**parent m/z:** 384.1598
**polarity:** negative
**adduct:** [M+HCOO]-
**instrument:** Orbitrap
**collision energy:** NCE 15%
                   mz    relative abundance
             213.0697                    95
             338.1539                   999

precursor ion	C17H26N3O5S-
formula	C16H25N3O3S
groups	sulfonamide; urea; benzene ring
smiles	CC(C)NS(=O)(=O)c1ccc(NC(=O)NC2CCCCC2)cc1
